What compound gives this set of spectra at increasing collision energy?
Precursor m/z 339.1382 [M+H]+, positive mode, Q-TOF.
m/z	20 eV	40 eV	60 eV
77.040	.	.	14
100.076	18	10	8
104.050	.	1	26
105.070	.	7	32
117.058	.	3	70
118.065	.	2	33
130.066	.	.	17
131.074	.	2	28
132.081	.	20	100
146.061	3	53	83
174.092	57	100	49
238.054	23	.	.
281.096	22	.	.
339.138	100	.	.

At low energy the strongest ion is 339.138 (C16H23N2O4S+), but at high energy 132.081 (C9H10N+) outgrows it.
{"formula": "C16H22N2O4S", "smiles": "CC(=O)N1CCCc2ccc(S(=O)(=O)N3CCOCC3C)cc21", "name": "1-(7-{[(3R)-3-methylmorpholin-4-yl]sulfonyl}-1,2,3,4-tetrahydroquinolin-1-yl)ethan-1-one"}
